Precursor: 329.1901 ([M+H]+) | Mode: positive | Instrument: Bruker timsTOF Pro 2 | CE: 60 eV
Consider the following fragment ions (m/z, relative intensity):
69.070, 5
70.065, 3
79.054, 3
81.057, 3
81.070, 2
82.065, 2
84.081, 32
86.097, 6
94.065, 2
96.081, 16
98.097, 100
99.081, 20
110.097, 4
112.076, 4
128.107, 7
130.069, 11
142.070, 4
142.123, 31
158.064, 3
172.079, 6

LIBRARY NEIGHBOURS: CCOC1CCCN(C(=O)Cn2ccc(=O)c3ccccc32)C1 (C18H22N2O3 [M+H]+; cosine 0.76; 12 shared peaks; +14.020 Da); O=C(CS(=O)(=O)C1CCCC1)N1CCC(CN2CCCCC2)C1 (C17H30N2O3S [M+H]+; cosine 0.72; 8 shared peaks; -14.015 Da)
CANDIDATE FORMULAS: C16H28N2O3S (+2.3 ppm), C12H27F2N4O2P (-3.5 ppm), C14H30FO5P (+4.1 ppm), C13H26F2N2O5 (+5.6 ppm), C16H25FN2O4 (+9.1 ppm); 34 CHNOPSFCl formulas within 10 ppm
FORMULA: C16H28N2O3S
FRAGMENTS: 142.123 C8H16NO+; 99.081 C6H11O+; 98.097 C6H12N+; 96.081 C6H10N+; 84.081 C5H10N+
RDBE: 4
SMILES: C(SCC(=O)N1CCCCC1)C(=O)N1CCC(C)C(OC)C1
